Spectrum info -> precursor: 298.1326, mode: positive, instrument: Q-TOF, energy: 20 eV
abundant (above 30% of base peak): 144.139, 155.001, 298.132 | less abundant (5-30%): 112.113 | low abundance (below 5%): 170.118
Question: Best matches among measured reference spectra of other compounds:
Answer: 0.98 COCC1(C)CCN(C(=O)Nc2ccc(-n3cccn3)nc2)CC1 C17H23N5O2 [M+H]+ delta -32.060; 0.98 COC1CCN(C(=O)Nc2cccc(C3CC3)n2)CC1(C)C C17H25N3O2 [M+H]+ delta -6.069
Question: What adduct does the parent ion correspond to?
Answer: [M+H]+
Question: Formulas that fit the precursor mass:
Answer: C11H21ClFN3O3 (-0.8 ppm), C12H19N5O2S (-2.1 ppm), C11H23NO6S (+2.4 ppm), C14H20ClN3O2 (+3.1 ppm), C12H24FNO2S2 (+7.0 ppm); 28 CHNOPSFCl formulas within 10 ppm
Question: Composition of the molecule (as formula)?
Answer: C14H20ClN3O2
Question: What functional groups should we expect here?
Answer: methoxy, urea, pyridine, piperidine, aryl chloride
Question: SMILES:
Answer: COCC1(C)CCN(C(=O)Nc2cncc(Cl)c2)CC1
